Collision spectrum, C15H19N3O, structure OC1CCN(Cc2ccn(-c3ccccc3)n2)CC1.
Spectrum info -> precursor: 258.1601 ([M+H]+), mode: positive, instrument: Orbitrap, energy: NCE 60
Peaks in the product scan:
77.038 -- 40 (C6H5+)
95.049 -- 83 (C6H7O+)
103.054 -- 64
116.049 -- 152
117.057 -- 283
130.065 -- 408
156.068 -- 50 (C10H8N2+)
157.076 -- 1000 (C10H9N2+)
